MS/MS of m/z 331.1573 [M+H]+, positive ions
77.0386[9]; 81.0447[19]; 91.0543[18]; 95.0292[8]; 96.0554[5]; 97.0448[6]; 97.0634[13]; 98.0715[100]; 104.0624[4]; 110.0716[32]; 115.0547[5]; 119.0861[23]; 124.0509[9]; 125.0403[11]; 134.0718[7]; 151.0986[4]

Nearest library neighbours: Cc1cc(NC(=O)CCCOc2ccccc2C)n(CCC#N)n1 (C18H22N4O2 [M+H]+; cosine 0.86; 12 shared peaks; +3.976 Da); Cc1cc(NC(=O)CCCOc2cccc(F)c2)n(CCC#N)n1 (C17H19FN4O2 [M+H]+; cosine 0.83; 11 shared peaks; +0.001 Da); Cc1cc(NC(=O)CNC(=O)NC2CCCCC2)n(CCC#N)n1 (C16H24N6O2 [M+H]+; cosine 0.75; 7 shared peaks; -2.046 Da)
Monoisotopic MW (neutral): 330.1492
Candidate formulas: C17H19FN4O2 (+2.5 ppm), C10H27N4O4PS (+2.9 ppm), C16H23FO6 (+6.5 ppm), C10H16F2N10O (+7.2 ppm), C16H27ClN2OS (-9.8 ppm); 52 CHNOPSFCl formulas within 10 ppm
Formula: C17H19FN4O2
Fragment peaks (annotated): 119.0861 C9H11+, 110.0716 C5H8N3+, 98.0715 C4H8N3+, 91.0543 C7H7+, 81.0447 C4H5N2+
RDB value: 10
Functional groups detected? amide, nitrile, benzene ring, pyrazole, aryl fluoride
What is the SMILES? Cc1cc(NC(=O)CCCOc2ccccc2F)n(CCC#N)n1
Name: N-[1-(2-cyanoethyl)-3-methyl-1H-pyrazol-5-yl]-4-(2-fluorophenoxy)butanamide
Instrument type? Bruker timsTOF Pro 2
Collision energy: 60 eV
Collision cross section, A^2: 176.8
